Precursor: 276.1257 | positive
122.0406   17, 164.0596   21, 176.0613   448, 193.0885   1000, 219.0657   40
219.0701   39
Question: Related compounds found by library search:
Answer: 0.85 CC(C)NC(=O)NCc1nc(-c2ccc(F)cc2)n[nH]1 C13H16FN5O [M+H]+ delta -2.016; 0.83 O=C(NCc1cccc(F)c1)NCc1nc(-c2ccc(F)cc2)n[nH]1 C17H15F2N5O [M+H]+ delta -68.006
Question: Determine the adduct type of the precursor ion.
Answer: [M+H]+
Question: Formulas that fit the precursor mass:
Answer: C13H14FN5O (+0.7 ppm), C12H19ClFN3O (-6.0 ppm), C7H19ClFN5O3 (+8.6 ppm); 19 CHNOPSFCl formulas within 10 ppm
Question: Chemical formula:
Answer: C13H14FN5O
Question: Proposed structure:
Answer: C=CCNC(=O)NCc1nc(-c2ccc(F)cc2)n[nH]1
Question: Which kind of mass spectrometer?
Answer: Bruker timsTOF Pro 2
Question: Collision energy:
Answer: 20 eV
Question: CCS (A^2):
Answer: 163.9
